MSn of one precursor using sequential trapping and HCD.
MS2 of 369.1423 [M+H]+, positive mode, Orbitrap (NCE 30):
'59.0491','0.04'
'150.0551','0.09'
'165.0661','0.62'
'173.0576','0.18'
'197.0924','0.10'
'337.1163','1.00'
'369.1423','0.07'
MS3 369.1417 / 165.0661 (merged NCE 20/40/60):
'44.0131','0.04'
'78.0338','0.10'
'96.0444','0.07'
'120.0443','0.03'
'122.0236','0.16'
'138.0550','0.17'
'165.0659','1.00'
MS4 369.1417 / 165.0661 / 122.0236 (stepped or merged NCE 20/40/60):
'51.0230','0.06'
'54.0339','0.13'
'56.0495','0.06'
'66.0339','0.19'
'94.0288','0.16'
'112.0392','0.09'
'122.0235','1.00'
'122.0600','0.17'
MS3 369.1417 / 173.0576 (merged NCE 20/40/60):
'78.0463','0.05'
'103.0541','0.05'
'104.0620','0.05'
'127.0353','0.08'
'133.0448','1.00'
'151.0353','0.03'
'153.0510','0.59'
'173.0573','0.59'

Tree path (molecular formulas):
C18H20F3N2O3+, minus C10H11F3O gives C8H9N2O2+, minus C2H5N gives C6H4NO2+
C18H20F3N2O3+, minus C9H12N2O3 gives C9H8F3+
Question: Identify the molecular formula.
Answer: C18H19F3N2O3
Question: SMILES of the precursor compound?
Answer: c1cc(=O)n(CCOC)cc1C(=O)NC(C)c1cccc(C(F)(F)F)c1
